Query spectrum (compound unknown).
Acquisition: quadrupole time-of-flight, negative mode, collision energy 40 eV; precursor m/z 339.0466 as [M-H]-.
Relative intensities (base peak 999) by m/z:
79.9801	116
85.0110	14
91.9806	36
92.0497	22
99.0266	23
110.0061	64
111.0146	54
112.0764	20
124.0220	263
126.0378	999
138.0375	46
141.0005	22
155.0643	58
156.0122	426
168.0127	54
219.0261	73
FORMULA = C14H16N2O4S2
GROUPS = carboxylic acid; sulfonamide; benzene ring; thiazole
SMILES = CCc1cnc(CCNS(=O)(=O)c2cccc(C(=O)O)c2)s1
